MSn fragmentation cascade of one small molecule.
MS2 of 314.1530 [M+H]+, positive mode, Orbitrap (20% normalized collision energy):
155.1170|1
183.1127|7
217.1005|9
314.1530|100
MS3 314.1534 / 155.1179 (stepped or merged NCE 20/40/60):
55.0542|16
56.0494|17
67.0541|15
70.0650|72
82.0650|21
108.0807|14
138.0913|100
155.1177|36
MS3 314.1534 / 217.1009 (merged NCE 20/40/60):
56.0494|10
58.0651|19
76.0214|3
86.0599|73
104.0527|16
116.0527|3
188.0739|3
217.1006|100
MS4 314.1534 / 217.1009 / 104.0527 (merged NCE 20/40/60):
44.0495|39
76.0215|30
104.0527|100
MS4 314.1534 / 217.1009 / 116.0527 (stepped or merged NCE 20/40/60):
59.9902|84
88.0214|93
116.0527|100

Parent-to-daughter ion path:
C14H24N3O3S+, minus C6H9NO2S gives C8H15N2O+
C14H24N3O3S+, minus C5H7NO gives C9H17N2O2S+, minus C5H7NO2 gives C4H10NS+
C14H24N3O3S+, minus C5H7NO gives C9H17N2O2S+, minus C4H7NO2 gives C5H10NS+
Formula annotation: C14H23N3O3S. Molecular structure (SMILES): O=C1NCCCC1N1CCOC(C(=O)N2CCSCC2)C1.
